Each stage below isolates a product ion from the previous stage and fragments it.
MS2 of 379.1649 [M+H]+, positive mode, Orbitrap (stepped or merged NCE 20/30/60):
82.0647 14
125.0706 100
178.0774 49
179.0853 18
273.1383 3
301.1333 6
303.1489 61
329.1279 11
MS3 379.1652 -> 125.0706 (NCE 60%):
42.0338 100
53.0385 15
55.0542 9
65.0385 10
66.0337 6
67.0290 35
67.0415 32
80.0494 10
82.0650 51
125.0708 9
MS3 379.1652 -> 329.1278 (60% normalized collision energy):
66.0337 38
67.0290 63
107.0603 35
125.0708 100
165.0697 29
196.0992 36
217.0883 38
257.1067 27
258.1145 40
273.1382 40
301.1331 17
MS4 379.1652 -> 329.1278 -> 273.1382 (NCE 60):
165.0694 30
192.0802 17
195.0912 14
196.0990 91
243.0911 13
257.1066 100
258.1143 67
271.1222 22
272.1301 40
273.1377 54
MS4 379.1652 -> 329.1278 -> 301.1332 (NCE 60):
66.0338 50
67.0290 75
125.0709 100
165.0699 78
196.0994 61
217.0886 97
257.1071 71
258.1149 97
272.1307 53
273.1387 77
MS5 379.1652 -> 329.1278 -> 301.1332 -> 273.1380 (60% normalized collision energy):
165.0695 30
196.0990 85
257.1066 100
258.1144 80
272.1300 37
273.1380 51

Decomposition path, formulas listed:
C22H23N2O4+ -(C16H14O3)-> C6H9N2O+
C22H23N2O4+ -(CH6O2)-> C21H17N2O2+ -(C2O2)-> C19H17N2+
C22H23N2O4+ -(CH6O2)-> C21H17N2O2+ -(CO)-> C20H17N2O+ -(CO)-> C19H17N2+
Q: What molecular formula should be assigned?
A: C22H22N2O4
Q: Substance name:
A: Ambrisentan
Q: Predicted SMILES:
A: c1ccccc1C(OC)(c1ccccc1)C(Oc1nc(C)cc(C)n1)C(=O)O
